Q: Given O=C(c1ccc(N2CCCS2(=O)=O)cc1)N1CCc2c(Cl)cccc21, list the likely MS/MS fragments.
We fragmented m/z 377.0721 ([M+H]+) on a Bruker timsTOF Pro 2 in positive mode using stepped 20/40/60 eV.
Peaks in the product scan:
|m/z|relative abundance [%]|Ion|
|---:|---:|---:|
|77.039|3|C6H5+|
|78.034|3||
|104.050|9|C7H6N+|
|117.058|4|C8H7N+|
|132.045|52|C8H6NO+|
|160.076|3|C10H10NO+|
|224.039|100|C10H10NO3S+|
|377.073|42|C18H18ClN2O3S+|
CCS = 190.1
